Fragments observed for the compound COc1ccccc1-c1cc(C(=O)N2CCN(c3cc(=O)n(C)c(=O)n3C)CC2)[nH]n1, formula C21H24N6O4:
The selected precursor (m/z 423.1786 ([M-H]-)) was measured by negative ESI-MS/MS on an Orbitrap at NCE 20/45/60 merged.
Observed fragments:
423.178|100 (C21H23N6O4-)
242.094|59 (C13H12N3O2-)
230.093|3 (C12H12N3O2-)
227.070|12
223.120|36 (C10H15N4O2-)
223.083|8 (C9H11N4O3-)
216.077|3 (C11H10N3O2-)
180.078|8 (C8H10N3O2-)
178.062|7 (C8H8N3O2-)
173.072|25 (C10H9N2O-)
166.098|6 (C8H12N3O-)
158.048|6
155.046|5
154.062|66 (C6H8N3O2-)
123.056|4 (C6H7N2O-)
118.029|7
109.077|4
97.040|23 (C4H5N2O-)
66.034|17 (C4H4N-)
41.998|23 (CNO-)
